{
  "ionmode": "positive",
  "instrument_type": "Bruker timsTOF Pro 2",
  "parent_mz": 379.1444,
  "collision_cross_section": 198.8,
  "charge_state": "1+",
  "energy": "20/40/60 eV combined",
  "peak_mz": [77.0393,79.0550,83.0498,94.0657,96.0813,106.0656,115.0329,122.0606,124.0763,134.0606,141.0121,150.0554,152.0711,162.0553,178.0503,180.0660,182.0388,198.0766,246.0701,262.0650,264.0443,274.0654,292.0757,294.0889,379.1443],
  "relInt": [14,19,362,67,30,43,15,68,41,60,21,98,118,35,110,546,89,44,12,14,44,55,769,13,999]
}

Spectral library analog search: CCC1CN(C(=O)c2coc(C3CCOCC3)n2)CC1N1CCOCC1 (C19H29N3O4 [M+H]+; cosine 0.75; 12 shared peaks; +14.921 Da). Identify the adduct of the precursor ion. [M+H]+. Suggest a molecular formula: C17H22N4O4S. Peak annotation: 292.0757 C13H14N3O3S+; 182.0388 C7H8N3OS+; 180.0660 C9H10NO3+; 178.0503 C9H8NO3+; 152.0711 C8H10NO2+; 150.0554 C8H8NO2+; 122.0606 C7H8NO+; 83.0498 C5H7O+. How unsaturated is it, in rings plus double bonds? 9. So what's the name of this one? N-{4-[(morpholin-4-yl)methyl]-1,3-thiazol-2-yl}-2-(oxan-4-yl)-1,3-oxazole-4-carboxamide. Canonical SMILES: O=C(Nc1nc(CN2CCOCC2)cs1)c1coc(C2CCOCC2)n1.
